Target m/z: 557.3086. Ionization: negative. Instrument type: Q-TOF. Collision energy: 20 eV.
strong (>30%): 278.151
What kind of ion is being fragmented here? [2M-H]-. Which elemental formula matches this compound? C14H21N3O3. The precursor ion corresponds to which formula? C28H41N6O6-.
